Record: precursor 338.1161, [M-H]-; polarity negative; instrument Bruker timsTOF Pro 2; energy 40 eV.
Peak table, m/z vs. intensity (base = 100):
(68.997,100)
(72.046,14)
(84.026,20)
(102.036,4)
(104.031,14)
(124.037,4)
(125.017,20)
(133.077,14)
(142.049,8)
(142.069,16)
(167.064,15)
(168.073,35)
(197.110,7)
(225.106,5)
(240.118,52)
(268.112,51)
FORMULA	C13H20F3N3O2S
FRAGMENTS	268.112 C12H18N3O2S-; 240.118 C11H18N3OS-; 168.073 C8H12N2S-; 167.064 C5H9F2N2O2-; 142.069 C7H12NS-; 104.031 C4H4F2N-; 72.046 C3H6NO-; 68.997 CF3-
SMILES	Cc1nc(CC(C)C)c(NC(=O)N(C)CC(O)C(F)(F)F)s1
NAME	3-methyl-1-[2-methyl-4-(2-methylpropyl)-1,3-thiazol-5-yl]-3-(3,3,3-trifluoro-2-hydroxypropyl)urea
